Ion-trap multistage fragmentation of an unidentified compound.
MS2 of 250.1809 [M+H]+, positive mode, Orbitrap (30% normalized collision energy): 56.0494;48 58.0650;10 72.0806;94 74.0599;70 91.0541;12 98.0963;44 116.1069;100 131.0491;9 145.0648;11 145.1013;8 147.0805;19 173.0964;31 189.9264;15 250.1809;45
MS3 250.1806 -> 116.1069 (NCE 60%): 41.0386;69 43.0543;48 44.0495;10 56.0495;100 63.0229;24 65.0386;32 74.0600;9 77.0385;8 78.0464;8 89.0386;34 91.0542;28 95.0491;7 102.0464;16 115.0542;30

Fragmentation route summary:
C15H24NO2+ -(C9H10O)-> C6H14NO+
1. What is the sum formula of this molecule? C15H23NO2
2. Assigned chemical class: Benzenoids / Phenol ethers
3. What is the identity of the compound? Alprenolol
4. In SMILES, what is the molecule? C=CCc1ccccc1OCC(O)CNC(C)C
